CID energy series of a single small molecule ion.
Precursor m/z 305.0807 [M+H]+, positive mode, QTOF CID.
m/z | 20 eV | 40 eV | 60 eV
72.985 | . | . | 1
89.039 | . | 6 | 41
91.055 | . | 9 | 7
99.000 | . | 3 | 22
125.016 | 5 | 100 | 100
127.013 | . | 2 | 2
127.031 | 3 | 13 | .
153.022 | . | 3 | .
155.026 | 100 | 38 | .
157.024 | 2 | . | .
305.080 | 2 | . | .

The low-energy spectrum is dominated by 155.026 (C8H8ClO+), the high-energy spectrum by 125.016 (C7H6Cl+).
Main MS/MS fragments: 155.026 C8H8ClO+, 127.031 C7H8Cl+, 125.016 C7H6Cl+, 99.000 C5H4Cl+, 89.039 C7H5+
Q: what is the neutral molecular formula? C14H13ClN4O2
Structure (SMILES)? COc1cccc(Cl)c1Cn1cnc2c(cnn2C)c1=O
